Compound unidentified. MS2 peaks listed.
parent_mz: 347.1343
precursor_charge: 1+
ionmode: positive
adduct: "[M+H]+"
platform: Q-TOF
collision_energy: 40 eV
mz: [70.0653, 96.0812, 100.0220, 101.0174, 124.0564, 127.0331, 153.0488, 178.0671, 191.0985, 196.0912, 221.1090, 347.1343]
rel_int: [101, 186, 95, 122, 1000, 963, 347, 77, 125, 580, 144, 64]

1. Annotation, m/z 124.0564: C7H7FN+
2. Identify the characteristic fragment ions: 70.0653 = pyrrolinium (proline/pyrrolidine immonium)
3. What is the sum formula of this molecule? C17H19FN4OS
4. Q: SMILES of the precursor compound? O=C1C(N2CCN(c3nccs3)CC2)CCN1c1ccccc1F
